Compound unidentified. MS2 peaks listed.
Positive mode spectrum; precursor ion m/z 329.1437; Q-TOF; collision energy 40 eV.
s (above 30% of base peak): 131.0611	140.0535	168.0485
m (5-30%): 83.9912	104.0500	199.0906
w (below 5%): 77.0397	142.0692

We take [M+H]+, so the intact neutral weighs 329.1437 - 1.0073 = 328.1364 Da.
Of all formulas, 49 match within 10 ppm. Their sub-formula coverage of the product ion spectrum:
C14H21FN4O2S -1.5 ppm, 100%
C17H20N4OS +2.0 ppm, 100%
C15H25N2O2PS -3.1 ppm, 100%
C14H24N4OS2 -8.3 ppm, 100%
Fragment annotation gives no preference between C17H20N4OS and C14H24N4OS2; C17H20N4OS is the formula (+2.0 ppm, RDBE 10).
Key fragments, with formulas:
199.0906 C9H15N2OS+, loss of C8H6N2
168.0485 C8H10NOS+, loss of C9H11N3
140.0535 C7H10NS+, loss of C10H11N3O
131.0611 C8H7N2+, loss of C9H14N2OS
83.9912 C3H2NS+, loss of C14H19N3O
Pieces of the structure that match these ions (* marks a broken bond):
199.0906 *N(C)C(=O)c1cnc(C(C)(C)C)s1
168.0485 *C(=O)c1cnc(C(C)(C)C)s1
140.0535 *c1cnc(C(C)(C)C)s1
131.0611 *Cc1nc2ccccc2[nH]1
Hence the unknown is CN(Cc1nc2ccccc2[nH]1)C(=O)c1cnc(C(C)(C)C)s1, corresponding to C17H20N4OS.
